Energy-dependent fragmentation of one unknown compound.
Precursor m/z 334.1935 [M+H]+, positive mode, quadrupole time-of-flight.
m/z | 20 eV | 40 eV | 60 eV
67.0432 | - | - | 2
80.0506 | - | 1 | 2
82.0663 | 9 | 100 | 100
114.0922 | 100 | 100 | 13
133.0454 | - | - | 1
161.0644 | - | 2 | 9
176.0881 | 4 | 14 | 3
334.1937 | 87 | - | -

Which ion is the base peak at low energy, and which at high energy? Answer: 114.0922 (C6H12NO+) and 82.0663 (C5H8N+), respectively.
Composition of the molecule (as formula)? C18H24FN3O2. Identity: (2S,4S)-N-[2-(6-fluoro-1-methyl-1H-indol-3-yl)ethyl]-4-methoxy-1-methylpyrrolidine-2-carboxamide. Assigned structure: c1(F)ccc2c(CCNC(=O)C3CC(OC)CN3C)cn(C)c2c1.
